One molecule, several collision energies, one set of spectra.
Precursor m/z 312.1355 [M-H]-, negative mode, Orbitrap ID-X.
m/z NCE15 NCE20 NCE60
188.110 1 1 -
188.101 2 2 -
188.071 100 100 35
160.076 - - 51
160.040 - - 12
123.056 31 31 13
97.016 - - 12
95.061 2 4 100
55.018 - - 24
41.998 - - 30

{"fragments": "160.076 C10H10NO-, 160.040 C9H6NO2-, 123.056 C6H7N2O-, 97.016 C4H3NO2-, 95.061 C5H7N2-, 55.018 C3H3O-, 41.998 CNO-", "formula": "C17H19N3O3", "smiles": "CC(=NNC(=O)CCC(=O)NCc1ccccc1)c1ccco1"}
